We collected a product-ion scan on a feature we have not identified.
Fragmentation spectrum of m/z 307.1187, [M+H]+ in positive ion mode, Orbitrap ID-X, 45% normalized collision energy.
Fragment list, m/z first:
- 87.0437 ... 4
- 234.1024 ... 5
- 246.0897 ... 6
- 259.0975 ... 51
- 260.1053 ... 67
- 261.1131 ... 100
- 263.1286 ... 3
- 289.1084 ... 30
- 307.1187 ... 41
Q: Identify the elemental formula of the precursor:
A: C17H15N4O2+
Q: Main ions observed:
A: 289.1084 C17H13N4O+; 263.1286 C16H15N4+; 261.1131 C16H13N4+; 260.1053 C16H12N4+; 259.0975 C16H11N4+
Q: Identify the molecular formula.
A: C17H14N4O2
Q: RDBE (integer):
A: 13
Q: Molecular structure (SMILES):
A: Cc1ccc(C(=O)O)cc1Nc1nccc(-c2cccnc2)n1
